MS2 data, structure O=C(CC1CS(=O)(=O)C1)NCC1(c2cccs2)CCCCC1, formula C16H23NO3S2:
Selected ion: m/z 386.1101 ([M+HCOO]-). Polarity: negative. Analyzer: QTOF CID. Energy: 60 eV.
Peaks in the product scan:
Strong [30-100%]: 63.9624 [O2S-]
Medium [5-30%]: 127.0095,64.9704 [HO2S-],127.0128,127.0073
Collision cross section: 188.8
